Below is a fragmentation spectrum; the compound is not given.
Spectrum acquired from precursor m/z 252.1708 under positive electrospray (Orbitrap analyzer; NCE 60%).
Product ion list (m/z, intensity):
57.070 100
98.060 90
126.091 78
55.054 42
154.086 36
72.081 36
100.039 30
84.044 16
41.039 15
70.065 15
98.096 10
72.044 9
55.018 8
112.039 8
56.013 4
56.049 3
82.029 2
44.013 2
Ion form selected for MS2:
[M+H]+
What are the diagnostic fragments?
70.065 = pyrrolinium (proline/pyrrolidine immonium); 57.070 = butyl cation
Based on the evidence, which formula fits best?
C13H21N3O2
Contained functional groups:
amide, pyrrolidine
Any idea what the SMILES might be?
CC(C)(C)c1noc(CCC(=O)N2CCCC2)n1
